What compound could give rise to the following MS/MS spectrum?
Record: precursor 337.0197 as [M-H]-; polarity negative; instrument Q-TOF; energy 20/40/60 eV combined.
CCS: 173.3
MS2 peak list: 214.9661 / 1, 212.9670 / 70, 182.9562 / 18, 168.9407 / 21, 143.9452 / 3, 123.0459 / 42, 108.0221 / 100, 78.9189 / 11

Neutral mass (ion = [M-H]-): 337.0197 + 1.0073 = 338.0270 Da.
The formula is C14H15BrN2O3 (+1.1 ppm, RDBE 8).
Annotated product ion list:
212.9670 C7H6BrN2O-, loss of C7H8O2
182.9562 C6H4BrN2-, loss of C8H10O3
168.9407 C5H2BrN2-, loss of C9H12O3
123.0459 C7H7O2-, loss of C7H7BrN2O
108.0221 C6H4O2-, loss of C8H10BrN2O
Taken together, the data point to 4-bromo-N-[2-(2-methoxyphenoxy)ethyl]-1H-pyrrole-2-carboxamide (C14H15BrN2O3; COc1ccccc1OCCNC(=O)c1cc(Br)c[nH]1).
